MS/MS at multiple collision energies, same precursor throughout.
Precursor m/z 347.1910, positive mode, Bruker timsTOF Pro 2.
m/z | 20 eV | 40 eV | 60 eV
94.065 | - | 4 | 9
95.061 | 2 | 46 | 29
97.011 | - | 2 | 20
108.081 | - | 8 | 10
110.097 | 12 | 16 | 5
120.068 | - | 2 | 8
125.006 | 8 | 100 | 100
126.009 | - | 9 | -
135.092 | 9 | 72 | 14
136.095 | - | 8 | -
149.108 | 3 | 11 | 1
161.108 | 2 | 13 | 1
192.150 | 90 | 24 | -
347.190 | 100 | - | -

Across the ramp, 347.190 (C18H27N4OS+) is the base peak at the low end and 125.006 (C6H5OS+) at the high end.
Adduct	[M+H]+
Fragments	192.150 C11H18N3+; 161.108 C10H13N2+; 149.108 C9H13N2+; 135.092 C8H11N2+; 125.006 C6H5OS+; 110.097 C7H12N+; 108.081 C7H10N+; 97.011 C5H5S+
Formula	C18H26N4OS
Smiles	c1nn(C)cc1C1C(CN(C)C(=O)c2cscc2C)CCCN1C
Name	N,4-dimethyl-N-{[(2R,3S)-1-methyl-2-(1-methyl-1H-pyrazol-4-yl)piperidin-3-yl]methyl}thiophene-3-carboxamide
